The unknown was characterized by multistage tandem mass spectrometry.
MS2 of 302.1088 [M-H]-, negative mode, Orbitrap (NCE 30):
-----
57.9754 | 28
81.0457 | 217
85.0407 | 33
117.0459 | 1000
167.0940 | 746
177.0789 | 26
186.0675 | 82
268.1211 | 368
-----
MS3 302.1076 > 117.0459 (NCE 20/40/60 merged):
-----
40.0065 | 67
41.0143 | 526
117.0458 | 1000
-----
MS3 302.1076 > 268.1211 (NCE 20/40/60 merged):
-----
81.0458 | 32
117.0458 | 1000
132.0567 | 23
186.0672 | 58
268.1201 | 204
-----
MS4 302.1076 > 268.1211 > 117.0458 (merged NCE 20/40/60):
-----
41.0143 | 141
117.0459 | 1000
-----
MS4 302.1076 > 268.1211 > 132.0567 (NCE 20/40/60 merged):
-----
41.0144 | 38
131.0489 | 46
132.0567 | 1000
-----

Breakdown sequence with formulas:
C14H16N5OS- -(C7H11N3OS)-> C7H5N2-
C14H16N5OS- -(H2S)-> C14H14N5O- -(C7H9N3O)-> C7H5N2-
C14H16N5OS- -(H2S)-> C14H14N5O- -(C7H8N2O)-> C7H6N3-
What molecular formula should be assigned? C14H17N5OS
Connectivity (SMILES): Cc1cnn(CCC(=O)NNC(=S)Nc2ccccc2)c1
Name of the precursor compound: 2-[3-(4-methyl-1H-pyrazol-1-yl)propanoyl]-N-phenylhydrazinecarbothioamide
